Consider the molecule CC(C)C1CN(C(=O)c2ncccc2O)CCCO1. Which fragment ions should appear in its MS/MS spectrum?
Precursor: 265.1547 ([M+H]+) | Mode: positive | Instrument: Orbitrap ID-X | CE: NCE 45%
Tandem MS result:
41.0385   3 C3H5+
44.0493   37 C2H6N+
58.0649   14 C3H8N+
69.0696   22 C5H9+
70.0649   8 C4H8N+
76.0754   4
84.0805   4 C5H10N+
88.0754   9 C4H10NO+
100.1118   5 C6H14N+
112.0390   67 C5H6NO2+
121.0394   6 C6H5N2O+
126.1274   12 C8H16N+
140.0340   100
144.1381   41 C8H18NO+
151.0500   72 C7H7N2O2+
179.0815   16 C9H11N2O2+
